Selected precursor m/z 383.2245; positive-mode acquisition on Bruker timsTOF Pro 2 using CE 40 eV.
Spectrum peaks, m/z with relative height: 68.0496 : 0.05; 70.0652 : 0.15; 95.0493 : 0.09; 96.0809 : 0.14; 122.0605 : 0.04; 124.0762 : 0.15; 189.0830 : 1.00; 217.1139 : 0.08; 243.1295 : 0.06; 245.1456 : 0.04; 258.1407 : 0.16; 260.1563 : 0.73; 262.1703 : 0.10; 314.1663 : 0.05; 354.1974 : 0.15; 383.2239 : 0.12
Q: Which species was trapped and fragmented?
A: [M+H]+
Q: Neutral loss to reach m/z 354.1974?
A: CH3N
Q: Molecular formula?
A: C22H27FN4O
Q: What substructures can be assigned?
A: amide; secondary amine; benzene ring; pyrrolidine; pyrazole; aryl fluoride
Q: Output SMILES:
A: CC1(C)Cc2c(cnn2-c2ccccc2F)CN(C(=O)C2CC23CCNC3)C1
